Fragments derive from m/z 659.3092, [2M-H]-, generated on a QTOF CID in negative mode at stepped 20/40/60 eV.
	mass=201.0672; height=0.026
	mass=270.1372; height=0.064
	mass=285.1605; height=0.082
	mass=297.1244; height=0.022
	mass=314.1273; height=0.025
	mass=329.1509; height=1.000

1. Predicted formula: C18H22N2O4
2. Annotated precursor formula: C36H43N4O8-
3. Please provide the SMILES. COc1cc2nccc(N3CCCC(CC(=O)O)C3)c2cc1OC
4. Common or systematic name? 2-[1-(6,7-dimethoxyquinolin-4-yl)piperidin-3-yl]acetic acid
